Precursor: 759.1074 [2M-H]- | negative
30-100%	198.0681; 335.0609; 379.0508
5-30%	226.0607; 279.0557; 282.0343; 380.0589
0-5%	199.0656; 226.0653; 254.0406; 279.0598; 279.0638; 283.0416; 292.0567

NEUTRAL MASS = 380.0579
FORMULA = C18H12N4O4S
FRAGMENTS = 379.0508 C18H11N4O4S-, 335.0609 C17H11N4O2S-, 282.0343 C14H8N3O2S-
RDBE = 15
SMILES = O=C1CCC2(C(=O)O)N1c1ccccc1-c1nc(=O)c(-c3cccs3)nn12
INSTRUMENT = Bruker timsTOF Pro 2
COLLISION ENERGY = stepped 20/40/60 eV
CCS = 262.4
